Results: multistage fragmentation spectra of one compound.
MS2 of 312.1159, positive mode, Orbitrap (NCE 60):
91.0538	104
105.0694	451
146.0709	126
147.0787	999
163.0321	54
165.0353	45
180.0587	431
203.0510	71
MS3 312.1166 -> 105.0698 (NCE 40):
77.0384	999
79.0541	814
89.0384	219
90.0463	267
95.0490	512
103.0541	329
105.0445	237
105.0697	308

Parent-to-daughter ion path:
C17H18N3OS+ -(C9H9N3OS)-> C8H9+
Which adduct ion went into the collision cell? [M+H]+. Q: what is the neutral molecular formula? C17H17N3OS. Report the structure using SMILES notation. Cc1sc(-c2ccn[nH]2)cc1NC(=O)CCc1ccccc1. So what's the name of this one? N-[2-METHYL-5-(1H-PYRAZOL-5-YL)THIOPHEN-3-YL]-3-PHENYLPROPANAMIDE.
